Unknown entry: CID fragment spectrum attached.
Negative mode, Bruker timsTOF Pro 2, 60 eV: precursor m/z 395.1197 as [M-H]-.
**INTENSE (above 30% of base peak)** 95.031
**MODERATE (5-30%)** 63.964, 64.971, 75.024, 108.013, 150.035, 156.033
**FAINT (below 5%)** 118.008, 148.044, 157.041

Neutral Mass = 396.1268
Precursor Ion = C17H20FN4O4S-
Fragments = 108.013 C2H6NO2S-, 95.031 C6H4F-, 75.024 C6H3-, 64.971 HO2S-, 63.964 O2S-
Formula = C17H21FN4O4S
Rdbe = 9
Groups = amide; phenol; sulfonamide; benzene ring; piperidine; pyrazole; aryl fluoride
Name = 1-[1-(2-fluorophenyl)-4-hydroxy-1H-pyrazole-3-carbonyl]-N,N-dimethylpiperidine-3-sulfonamide
Smiles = CN(C)S(=O)(=O)C1CCCN(C(=O)c2nn(-c3ccccc3F)cc2O)C1
